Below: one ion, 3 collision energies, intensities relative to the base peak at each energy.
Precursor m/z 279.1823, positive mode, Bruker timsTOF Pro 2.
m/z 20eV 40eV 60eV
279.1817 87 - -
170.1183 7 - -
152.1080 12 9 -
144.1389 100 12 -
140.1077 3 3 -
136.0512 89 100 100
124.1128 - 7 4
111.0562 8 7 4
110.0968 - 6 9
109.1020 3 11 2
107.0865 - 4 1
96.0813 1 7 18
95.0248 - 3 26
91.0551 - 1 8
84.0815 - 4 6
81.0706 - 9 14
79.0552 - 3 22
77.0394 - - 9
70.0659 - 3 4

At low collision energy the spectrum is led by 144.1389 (C8H18NO+); at high energy, 136.0512 (C6H6N3O+) takes over.
What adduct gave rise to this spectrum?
[M+H]+
Exercise: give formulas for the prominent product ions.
152.1080 C9H14NO+, 144.1389 C8H18NO+, 136.0512 C6H6N3O+, 109.1020 C8H13+, 96.0813 C6H10N+, 81.0706 C6H9+, 79.0552 C6H7+
Which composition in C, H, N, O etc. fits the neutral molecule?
C14H22N4O2
What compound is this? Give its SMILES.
Cc1nccc(NC(=O)N2CCCC(CCO)CC2)n1
